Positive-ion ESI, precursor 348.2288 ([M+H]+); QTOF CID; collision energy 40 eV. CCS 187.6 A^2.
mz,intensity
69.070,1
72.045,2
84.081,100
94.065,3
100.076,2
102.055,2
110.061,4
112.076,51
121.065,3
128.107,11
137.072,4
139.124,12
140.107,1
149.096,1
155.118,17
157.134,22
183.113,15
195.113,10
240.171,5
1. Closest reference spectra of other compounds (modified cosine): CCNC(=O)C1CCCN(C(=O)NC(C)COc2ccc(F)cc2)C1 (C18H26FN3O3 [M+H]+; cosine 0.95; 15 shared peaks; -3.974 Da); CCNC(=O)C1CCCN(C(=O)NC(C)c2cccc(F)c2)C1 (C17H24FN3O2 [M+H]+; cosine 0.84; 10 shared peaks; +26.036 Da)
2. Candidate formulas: C12H29N9OS (-0.2 ppm), C19H29N3O3 (+1.8 ppm), C9H27F2N9O3 (+3.0 ppm), C14H29F4N3O2 (+5.6 ppm), C15H25N9O (+9.6 ppm); 20 CHNOPSFCl formulas within 10 ppm
3. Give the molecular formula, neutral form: C19H29N3O3
4. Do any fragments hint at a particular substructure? 84.081 = tetrahydropyridinium (piperidine type)
5. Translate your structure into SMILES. CCNC(=O)C1CCCN(C(=O)NC(C)COc2cccc(C)c2)C1
